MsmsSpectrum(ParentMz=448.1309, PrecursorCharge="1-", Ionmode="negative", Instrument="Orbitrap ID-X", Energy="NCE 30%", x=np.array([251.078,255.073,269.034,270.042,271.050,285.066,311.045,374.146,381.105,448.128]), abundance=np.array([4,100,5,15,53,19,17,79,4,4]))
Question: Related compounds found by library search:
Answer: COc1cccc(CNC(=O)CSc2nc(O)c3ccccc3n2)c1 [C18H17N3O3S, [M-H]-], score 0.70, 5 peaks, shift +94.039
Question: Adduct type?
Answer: [M-H]-
Question: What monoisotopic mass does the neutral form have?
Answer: 449.1385
Question: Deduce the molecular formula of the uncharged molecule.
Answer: C22H22F3N3O2S
Question: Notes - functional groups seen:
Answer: amide, methoxy, nitrile, thioether, benzene ring, pyridine, trifluoromethyl
Question: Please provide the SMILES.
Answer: c1(OC)ccc(CNC(=O)CSc2nc3c(c(C(F)(F)F)c2C#N)CCCCC3)cc1
